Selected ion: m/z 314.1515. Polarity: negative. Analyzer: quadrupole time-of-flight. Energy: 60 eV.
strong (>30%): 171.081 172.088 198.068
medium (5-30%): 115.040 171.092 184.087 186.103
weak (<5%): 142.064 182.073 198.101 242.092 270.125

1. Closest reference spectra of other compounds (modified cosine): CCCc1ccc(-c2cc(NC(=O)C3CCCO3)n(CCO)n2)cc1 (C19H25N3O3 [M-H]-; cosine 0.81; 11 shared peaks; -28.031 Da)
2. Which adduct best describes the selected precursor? [M-H]-
3. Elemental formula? C17H21N3O3
4. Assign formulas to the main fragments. 198.068 C11H8N3O-, 184.087 C11H10N3-, 172.088 C10H10N3-
5. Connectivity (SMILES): c1ccc(-c2cc(NC(=O)C3CCCO3)n(CCO)n2)c(C)c1
